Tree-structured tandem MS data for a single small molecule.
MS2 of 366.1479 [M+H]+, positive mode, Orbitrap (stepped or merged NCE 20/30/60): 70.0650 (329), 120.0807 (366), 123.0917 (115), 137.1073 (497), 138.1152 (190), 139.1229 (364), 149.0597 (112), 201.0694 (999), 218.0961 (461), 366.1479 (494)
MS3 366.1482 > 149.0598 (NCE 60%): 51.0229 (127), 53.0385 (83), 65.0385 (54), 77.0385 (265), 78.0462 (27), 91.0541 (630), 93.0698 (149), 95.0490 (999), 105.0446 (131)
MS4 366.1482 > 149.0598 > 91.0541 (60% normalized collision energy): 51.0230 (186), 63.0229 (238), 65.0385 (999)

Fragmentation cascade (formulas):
C17H24N3O4S+ -(C8H15N3O2S)-> C9H9O2+ -(C2H2O2)-> C7H7+
{"formula": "C17H23N3O4S", "smiles": "CCc1nn(C)c(CC)c1S(=O)(=O)NC(C(=O)O)c1cccc(C)c1"}
